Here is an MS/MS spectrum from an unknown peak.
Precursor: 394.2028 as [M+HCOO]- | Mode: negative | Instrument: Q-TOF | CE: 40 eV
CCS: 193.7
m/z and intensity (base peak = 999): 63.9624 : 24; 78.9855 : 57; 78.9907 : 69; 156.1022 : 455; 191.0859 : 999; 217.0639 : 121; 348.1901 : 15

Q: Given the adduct [M+HCOO]-, what is the neutral mass? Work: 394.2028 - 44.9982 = 349.2046 Da.
Tolerance 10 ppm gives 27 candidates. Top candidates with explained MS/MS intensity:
C16H27N7S -0.8 ppm, 96%
C15H31N3O4S +3.1 ppm, 99%
C15H32ClN5S -6.0 ppm, 96%
On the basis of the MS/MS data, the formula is C15H31N3O4S (+3.1 ppm; 2 rings and double bonds).
Peak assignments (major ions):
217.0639 C8H13N2O3S-, loss of C8H19NO3
191.0859 C7H15N2O2S-, loss of C9H17NO4
156.1022 C8H14NO2-, loss of C8H18N2O4S
78.9855 CH3O2S-, loss of C15H29N3O4
The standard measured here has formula C15H31N3O4S and structure CCC(CC)C(O)CNC(=O)NCC1CCN(S(C)(=O)=O)CC1.
